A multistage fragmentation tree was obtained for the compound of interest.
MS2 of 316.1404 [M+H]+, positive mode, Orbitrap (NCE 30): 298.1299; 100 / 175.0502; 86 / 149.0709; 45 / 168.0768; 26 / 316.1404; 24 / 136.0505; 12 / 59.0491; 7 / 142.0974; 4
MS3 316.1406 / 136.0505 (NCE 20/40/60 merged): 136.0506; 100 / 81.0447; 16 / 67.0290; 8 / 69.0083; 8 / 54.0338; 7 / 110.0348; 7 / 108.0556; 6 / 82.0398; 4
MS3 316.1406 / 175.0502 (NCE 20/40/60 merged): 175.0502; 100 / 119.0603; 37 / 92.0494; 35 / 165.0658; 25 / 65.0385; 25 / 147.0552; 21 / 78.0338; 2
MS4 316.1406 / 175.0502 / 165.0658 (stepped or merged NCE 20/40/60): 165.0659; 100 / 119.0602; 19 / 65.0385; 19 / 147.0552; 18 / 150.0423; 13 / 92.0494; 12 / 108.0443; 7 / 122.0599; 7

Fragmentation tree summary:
C15H18N5O3+, minus C9H12N2O2 gives C6H6N3O+
C15H18N5O3+, minus C6H11N3O gives C9H7N2O2+
Neutral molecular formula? C15H17N5O3
Top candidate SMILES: c1cc(NC(=O)c2ccc3c(c2)[nH]c(=O)n3C)nn1CCOC
